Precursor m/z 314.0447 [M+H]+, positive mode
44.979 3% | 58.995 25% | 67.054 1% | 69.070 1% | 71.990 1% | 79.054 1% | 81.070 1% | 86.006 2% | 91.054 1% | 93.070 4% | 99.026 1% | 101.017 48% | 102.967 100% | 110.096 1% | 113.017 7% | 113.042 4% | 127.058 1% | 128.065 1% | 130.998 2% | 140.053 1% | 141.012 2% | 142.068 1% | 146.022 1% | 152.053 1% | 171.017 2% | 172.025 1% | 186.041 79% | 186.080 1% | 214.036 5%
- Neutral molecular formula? C12H15N3OS3
- Putative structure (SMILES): CC(C)(C)c1csc(SCC(=O)Nc2nccs2)n1
- Substance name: 2-[(4-tert-butyl-1,3-thiazol-2-yl)sulfanyl]-N-(1,3-thiazol-2-yl)acetamide
- Instrument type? Orbitrap ID-X
- Collision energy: NCE 60
